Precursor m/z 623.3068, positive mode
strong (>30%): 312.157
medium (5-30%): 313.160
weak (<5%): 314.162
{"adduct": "[2M+H]+", "formula": "C15H17N7O", "precursor_ion": "C30H35N14O2+", "fragments": "312.157 C15H18N7O+", "instrument": "Bruker timsTOF Pro 2", "collision_energy": "20 eV", "ccs": "229.4"}
